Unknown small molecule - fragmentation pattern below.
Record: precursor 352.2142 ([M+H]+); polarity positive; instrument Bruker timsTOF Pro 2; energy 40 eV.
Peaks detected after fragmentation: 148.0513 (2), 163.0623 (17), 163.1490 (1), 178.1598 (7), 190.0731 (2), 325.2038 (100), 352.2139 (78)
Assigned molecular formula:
C20H25N5O
Substructure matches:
amide; pyridine
Structure, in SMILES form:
CC(NC(=O)c1ccc(-n2cncn2)nc1)C12CC3CC(CC(C3)C1)C2
Which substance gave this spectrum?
N-[1-(adamantan-1-yl)ethyl]-6-(1H-1,2,4-triazol-1-yl)pyridine-3-carboxamide
